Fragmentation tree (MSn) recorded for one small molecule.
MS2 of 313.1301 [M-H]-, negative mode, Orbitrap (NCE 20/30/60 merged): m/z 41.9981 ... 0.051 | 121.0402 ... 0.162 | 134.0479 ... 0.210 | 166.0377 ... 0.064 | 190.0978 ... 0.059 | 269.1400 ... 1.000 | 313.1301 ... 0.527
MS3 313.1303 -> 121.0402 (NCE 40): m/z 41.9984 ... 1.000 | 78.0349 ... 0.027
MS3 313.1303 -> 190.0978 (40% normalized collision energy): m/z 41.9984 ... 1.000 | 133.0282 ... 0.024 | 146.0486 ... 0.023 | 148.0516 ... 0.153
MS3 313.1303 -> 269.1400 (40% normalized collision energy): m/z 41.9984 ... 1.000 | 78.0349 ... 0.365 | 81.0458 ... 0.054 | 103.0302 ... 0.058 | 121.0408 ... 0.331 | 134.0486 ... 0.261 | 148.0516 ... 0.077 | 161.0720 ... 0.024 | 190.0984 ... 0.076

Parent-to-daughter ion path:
C16H17N4O3- -(C10H12N2O2)-> C6H5N2O-
C16H17N4O3- -(C6H5NO2)-> C10H12N3O-
C16H17N4O3- -(CO2)-> C15H17N4O-
{"formula": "C16H18N4O3", "smiles": "c1c(C2CC(C(=O)O)CN(C(=O)c3ccncc3)C2)cnn1C"}
